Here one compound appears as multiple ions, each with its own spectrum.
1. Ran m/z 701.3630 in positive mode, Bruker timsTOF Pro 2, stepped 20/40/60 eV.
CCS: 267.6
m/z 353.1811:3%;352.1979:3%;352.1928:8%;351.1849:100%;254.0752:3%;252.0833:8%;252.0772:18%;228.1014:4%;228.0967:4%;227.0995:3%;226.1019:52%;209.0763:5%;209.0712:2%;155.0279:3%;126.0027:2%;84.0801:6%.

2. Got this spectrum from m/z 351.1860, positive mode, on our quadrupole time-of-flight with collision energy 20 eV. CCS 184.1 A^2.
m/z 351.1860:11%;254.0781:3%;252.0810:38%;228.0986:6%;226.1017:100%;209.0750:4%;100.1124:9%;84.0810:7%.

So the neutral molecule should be 350.1779 from 701.3630 as [2M+H]+, 350.1787 from 351.1860 as [M+H]+.
formula	C17H26N4O2S
fragments	from the [2M+H]+ precursor, 351.1849 C17H27N4O2S+, 226.1019 C10H16N3OS+, 84.0801 C5H10N+
smiles	Cc1nc(C(=O)N2CCC(NC(=O)NC3CCCCC3)CC2)cs1
name	1-cyclohexyl-3-[1-(2-methyl-1,3-thiazole-4-carbonyl)piperidin-4-yl]urea
